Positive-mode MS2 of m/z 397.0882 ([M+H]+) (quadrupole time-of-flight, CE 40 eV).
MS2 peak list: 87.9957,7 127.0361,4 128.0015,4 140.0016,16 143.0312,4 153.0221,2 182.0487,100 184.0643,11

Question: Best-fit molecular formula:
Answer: C17H15ClF2N4O3
Question: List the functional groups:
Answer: carboxylic acid, amide, aniline nitrogen, benzene ring, pyrrolidine, pyrimidine, aryl fluoride
Question: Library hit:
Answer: 2-{[5-chloro-2-(pyrrolidin-1-yl)pyrimidin-4-yl]formamido}-2-(2,5-difluorophenyl)acetic acid
Question: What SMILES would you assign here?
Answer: O=C(NC(C(=O)O)c1cc(F)ccc1F)c1nc(N2CCCC2)ncc1Cl
